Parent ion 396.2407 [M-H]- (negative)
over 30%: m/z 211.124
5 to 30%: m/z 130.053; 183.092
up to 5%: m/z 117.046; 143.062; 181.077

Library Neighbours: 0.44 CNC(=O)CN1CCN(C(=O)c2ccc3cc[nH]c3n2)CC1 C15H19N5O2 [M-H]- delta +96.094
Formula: C22H31N5O2
Rdbe: 10
Groups: alcohol, tertiary amine, urea, benzene ring, pyrrolidine, imidazole
Smiles: O=C(NC(c1nc2ccccc2[nH]1)C1CCCCC1)N1CC(N2CCC(O)C2)C1
Name: N-[(1H-1,3-benzodiazol-2-yl)(cyclohexyl)methyl]-3-[(3R)-3-hydroxypyrrolidin-1-yl]azetidine-1-carboxamide
Instrument: Bruker timsTOF Pro 2
Collision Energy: 60 eV
Ccs: 200.1
